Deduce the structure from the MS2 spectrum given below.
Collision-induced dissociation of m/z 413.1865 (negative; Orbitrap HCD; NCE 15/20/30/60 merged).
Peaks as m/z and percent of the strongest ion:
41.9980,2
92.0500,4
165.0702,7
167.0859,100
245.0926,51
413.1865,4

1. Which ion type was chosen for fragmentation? [M-H]-
2. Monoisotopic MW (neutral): 414.1943
3. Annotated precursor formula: C26H25N2O3-
4. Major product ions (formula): 245.0926 C13H13N2O3-; 167.0859 C13H11-; 165.0702 C13H9-; 92.0500 C6H6N-
5. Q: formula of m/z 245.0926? C13H13N2O3-
6. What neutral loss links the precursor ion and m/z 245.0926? C13H12
7. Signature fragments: 41.9980 = cyanate
8. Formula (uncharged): C26H26N2O3
9. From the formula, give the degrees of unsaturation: 15
10. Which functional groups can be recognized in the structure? amide; benzene ring
11. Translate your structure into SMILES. c1ccc(C(C(=O)Nc2cccc(C(=O)NCC3CCCO3)c2)c2ccccc2)cc1
12. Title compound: 3-[(diphenylacetyl)amino]-N-(tetrahydro-2-furanylmethyl)benzamide
